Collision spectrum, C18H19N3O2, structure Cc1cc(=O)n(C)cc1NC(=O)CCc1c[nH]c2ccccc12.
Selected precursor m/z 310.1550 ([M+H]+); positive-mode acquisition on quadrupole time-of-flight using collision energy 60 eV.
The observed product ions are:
pic 130.0654 intensité 100 "C9H8N+"
pic 139.0870 intensité 39 "C7H11N2O+"
pic 124.0633 intensité 36 "C6H8N2O+"
pic 165.0662 intensité 31 "C8H9N2O2+"
pic 96.0684 intensité 18 "C5H8N2+"
pic 95.0608 intensité 18 "C5H7N2+"
pic 103.0545 intensité 15
pic 138.0789 intensité 14 "C7H10N2O+"
pic 94.0655 intensité 14 "C6H8N+"
pic 77.0387 intensité 12 "C6H5+"
pic 179.0822 intensité 11 "C9H11N2O2+"
pic 123.0555 intensité 8 "C6H7N2O+"
pic 122.0599 intensité 7 "C7H8NO+"
pic 137.0716 intensité 6 "C7H9N2O+"
pic 121.0762 intensité 5 "C7H9N2+"
pic 111.0679 intensité 4
